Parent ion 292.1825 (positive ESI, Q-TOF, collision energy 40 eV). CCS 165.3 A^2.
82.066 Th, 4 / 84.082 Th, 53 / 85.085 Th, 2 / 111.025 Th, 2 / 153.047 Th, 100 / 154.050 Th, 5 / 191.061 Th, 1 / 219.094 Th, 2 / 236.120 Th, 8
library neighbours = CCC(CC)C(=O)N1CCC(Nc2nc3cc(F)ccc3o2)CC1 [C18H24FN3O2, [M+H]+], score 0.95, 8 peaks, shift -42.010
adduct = [M+H]+
candidate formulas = C16H22FN3O (+1.8 ppm), C15H27ClFNO (-4.5 ppm), C16H25N3S (-5.8 ppm); 11 CHNOPSFCl formulas within 10 ppm
formula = C16H22FN3O
fragments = 236.120 C12H15FN3O+, 153.047 C7H6FN2O+, 84.082 C5H10N+
diagnostic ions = 84.082 = tetrahydropyridinium (piperidine type)
smiles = CC(C)(C)N1CCC(Nc2nc3cc(F)ccc3o2)CC1
